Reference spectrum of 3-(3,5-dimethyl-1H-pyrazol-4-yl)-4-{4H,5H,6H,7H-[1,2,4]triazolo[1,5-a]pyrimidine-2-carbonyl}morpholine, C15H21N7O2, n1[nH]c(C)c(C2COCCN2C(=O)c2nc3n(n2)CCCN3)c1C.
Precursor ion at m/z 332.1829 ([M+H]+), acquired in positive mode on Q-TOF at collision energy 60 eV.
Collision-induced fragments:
95.0250 4 | 109.0763 2 [C6H9N2+] | 110.0591 3 | 122.0465 64 [C4H4N5+] | 123.0319 40 [C4H3N4O+] | 138.0901 7 [C8H12NO+] | 139.0882 5 [C7H11N2O+] | 150.0779 100 [C6H8N5+] | 151.0618 95 [C6H7N4O+] | 194.1037 3 [C8H12N5O+]
CCS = 178.6
